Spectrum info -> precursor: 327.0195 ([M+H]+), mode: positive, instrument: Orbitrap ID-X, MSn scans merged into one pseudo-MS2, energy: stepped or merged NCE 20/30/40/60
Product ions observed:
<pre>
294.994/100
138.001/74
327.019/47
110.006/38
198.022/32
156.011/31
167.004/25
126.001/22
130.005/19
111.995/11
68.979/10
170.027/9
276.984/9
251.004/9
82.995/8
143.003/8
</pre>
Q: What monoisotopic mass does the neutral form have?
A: 326.0128
Q: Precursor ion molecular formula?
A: C13H12ClN2O4S+
Q: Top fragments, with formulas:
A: 294.994 C12H8ClN2O3S+; 198.022 C8H8NO3S+; 156.011 C6H6NO2S+; 138.001 C6H4NOS+; 130.005 C5H5ClNO+; 126.001 C5H4NOS+; 111.995 C5H3ClN+; 110.006 C5H4NS+
Q: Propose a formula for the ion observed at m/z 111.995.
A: C5H3ClN+
Q: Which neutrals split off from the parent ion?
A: CH4O (methanol) to 294.994
Q: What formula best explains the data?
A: C13H11ClN2O4S
Q: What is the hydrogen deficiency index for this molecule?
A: 9
Q: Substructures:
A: ester, amide, methoxy, pyridine, thiophene, aryl chloride
Q: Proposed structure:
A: COC(=O)c1sccc1NC(=O)COc1cncc(Cl)c1
